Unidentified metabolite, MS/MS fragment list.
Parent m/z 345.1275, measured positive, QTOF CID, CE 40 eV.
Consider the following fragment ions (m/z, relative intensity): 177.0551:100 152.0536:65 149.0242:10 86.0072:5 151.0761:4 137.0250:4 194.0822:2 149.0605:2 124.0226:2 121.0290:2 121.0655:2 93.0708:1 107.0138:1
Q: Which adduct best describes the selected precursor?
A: [M+H]+
Q: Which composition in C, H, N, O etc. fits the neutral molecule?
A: C18H20N2O3S
Q: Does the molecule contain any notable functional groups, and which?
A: amide; benzene ring; thiazole
Q: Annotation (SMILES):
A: O=C(NC1(c2nccs2)CCCC1)c1ccc2c(c1)OCCCO2
